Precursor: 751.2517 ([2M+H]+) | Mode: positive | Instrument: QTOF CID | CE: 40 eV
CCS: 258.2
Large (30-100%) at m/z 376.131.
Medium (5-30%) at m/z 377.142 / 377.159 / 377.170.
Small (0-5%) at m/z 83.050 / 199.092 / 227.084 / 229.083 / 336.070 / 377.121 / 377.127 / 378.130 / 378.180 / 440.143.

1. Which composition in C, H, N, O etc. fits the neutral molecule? C21H17N3O4
2. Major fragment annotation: 376.131 C21H18N3O4+
3. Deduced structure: O=C(Nc1cccc2cnccc12)C1CC(=O)N(c2ccc3c(c2)OCO3)C1
